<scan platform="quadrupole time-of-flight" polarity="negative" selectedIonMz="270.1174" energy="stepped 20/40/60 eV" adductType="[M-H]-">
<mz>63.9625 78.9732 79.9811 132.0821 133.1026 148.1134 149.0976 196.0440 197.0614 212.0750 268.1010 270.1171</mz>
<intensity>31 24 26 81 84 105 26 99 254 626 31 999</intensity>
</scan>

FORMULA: C13H21NO3S
PRECURSOR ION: C13H20NO3S-
FRAGMENTS: 212.0750 C10H14NO2S-; 196.0440 C9H10NO2S-; 133.1026 C10H13-; 63.9625 O2S-
SMILES: c1cc(S(=O)(=O)NCC(C)O)ccc1C(C)(C)C
